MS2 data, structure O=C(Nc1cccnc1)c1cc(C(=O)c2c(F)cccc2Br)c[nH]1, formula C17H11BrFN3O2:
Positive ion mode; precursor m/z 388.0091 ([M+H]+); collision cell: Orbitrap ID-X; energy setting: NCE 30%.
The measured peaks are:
Strong: [95.0597 [C5H7N2+]]
Medium: [121.0390 [C6H5N2O+]; 388.0087 [C17H12BrFN3O2+]]
Weak: [311.9662]
